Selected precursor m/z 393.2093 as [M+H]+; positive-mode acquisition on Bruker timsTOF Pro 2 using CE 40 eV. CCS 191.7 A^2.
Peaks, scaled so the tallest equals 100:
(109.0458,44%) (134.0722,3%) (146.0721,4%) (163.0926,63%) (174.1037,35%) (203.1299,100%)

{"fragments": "163.0926 C11H12F+, 109.0458 C7H6F+", "formula": "C23H25FN4O", "rdbe": "13", "smiles": "O=C(N1CCCC(c2nnc3ccccn23)C1)C1(c2ccc(F)cc2)CCCC1"}
